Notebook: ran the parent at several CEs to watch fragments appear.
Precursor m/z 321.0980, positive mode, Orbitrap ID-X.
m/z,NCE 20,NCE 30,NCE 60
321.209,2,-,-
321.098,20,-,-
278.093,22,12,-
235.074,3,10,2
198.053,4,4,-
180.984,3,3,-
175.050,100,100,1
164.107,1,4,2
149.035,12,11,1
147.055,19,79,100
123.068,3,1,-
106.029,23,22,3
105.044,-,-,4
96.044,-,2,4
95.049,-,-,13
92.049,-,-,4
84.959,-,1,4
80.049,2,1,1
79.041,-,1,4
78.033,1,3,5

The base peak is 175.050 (C9H7N2O2+) when the collision energy is low and 147.055 (C8H7N2O+) when it is high.
Which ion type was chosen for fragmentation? [M+H]+. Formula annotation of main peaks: 175.050 C9H7N2O2+, 147.055 C8H7N2O+, 95.049 C6H7O+. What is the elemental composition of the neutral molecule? C17H12N4O3. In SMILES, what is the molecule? COc1ccc(-c2noc(-c3cc(-c4cccnc4)on3)n2)cc1.
